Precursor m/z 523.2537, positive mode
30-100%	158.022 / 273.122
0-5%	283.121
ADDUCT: [2M+Na]+
NEUTRAL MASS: 250.1317
FORMULA: C13H18N2O3
FRAGMENTS: 273.122 C13H18N2NaO3+; 158.022 C7H5NNaO2+
SMILES: COCCN(C(=O)c1ccc(C)[nH]c1=O)C1CC1
INSTRUMENT: Bruker timsTOF Pro 2
COLLISION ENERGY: 40 eV
CCS: 212.0
